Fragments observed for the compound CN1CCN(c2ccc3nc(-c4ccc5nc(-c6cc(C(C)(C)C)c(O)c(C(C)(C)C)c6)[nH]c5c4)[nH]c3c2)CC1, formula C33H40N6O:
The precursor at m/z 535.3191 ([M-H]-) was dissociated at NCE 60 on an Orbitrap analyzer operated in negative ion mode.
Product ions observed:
- 463.223; 999
- 535.317; 859
- 435.192; 509
- 478.247; 346
- 436.200; 333
- 479.254; 153
- 505.270; 101
- 519.286; 81
- 476.243; 53
- 422.185; 46
- 477.239; 39
- 464.242; 35
- 421.211; 34
- 451.235; 24
